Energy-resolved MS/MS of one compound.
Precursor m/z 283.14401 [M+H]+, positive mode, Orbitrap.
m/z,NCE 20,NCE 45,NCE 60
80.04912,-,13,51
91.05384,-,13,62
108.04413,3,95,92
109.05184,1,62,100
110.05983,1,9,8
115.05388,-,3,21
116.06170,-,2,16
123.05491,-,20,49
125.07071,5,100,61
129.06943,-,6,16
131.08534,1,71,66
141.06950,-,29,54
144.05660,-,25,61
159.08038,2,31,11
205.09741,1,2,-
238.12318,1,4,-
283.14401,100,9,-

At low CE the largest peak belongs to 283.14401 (C17H19N2O2+); by high CE, 109.05184 (C6H7NO+) is largest.
Determine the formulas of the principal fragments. 159.08038 C11H11O+, 144.05660 C10H8O+, 141.06950 C11H9+, 131.08534 C10H11+, 129.06943 C10H9+, 125.07071 C6H9N2O+, 123.05491 C6H7N2O+, 116.06170 C9H8+
What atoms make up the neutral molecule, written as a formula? C17H18N2O2
Inferred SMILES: n1cc(O)cc(CNC(=O)C2CC2(C)c2ccccc2)c1
